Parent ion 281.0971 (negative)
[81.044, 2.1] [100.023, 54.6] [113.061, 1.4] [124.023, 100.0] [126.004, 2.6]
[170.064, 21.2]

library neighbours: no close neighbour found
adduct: [M-H]-
candidate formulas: C11H12F2N6O (+1.1 ppm), C13H18N2O3S (+2.0 ppm), C14H11FN6 (+5.2 ppm), C15H16F2O3 (-8.4 ppm); 31 CHNOPSFCl formulas within 10 ppm
formula: C13H18N2O3S
fragments: 124.023 C6H6NS-
smiles: s1cc(C(=O)NC(C)(CCC)C(=O)O)nc1C1CC1
name: 2-[(2-cyclopropyl-1,3-thiazol-4-yl)formamido]-2-methylpentanoic acid
instrument: Bruker timsTOF Pro 2
collision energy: 40 eV
ccs: 173.5
